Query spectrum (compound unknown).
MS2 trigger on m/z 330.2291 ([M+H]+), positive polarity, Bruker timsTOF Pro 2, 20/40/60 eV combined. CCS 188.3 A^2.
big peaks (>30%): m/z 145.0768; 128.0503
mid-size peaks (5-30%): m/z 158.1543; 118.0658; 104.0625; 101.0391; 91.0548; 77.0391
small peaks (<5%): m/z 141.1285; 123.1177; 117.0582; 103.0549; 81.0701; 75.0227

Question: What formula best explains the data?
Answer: C18H27N5O
Question: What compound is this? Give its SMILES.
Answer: CC(NCC1CCCOC1C(C)C)c1ccc(-n2cnnn2)cc1
Question: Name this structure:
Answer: {[2-(propan-2-yl)oxan-3-yl]methyl}({1-[4-(1H-1,2,3,4-tetrazol-1-yl)phenyl]ethyl})amine
